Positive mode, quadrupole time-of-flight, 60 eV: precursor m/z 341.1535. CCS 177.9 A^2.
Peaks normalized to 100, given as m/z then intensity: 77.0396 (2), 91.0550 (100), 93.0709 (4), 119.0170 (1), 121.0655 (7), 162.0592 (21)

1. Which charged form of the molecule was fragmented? [M+H]+
2. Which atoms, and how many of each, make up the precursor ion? C16H25N2O4S+
3. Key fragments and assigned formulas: 162.0592 C6H12NO2S+, 121.0655 C8H9O+, 91.0550 C7H7+
4. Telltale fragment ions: 91.0550 = benzyl/tropylium
5. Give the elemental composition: C16H24N2O4S
6. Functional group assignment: amide, methoxy, tertiary amine, benzene ring
7. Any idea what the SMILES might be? COc1ccccc1CN(C)C(=O)CN(C)C1CCS(=O)(=O)C1
